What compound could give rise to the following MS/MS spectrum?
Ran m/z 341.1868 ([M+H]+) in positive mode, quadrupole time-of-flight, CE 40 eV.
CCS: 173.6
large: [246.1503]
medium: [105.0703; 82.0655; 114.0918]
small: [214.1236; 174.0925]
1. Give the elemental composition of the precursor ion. C20H25N2O3+
2. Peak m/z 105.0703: C8H9+
3. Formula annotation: C20H24N2O3
4. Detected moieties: amide, methoxy, benzene ring, pyridine, pyrrolidine
5. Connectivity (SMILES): COC1CC(COc2cccnc2)N(C(=O)Cc2ccccc2C)C1
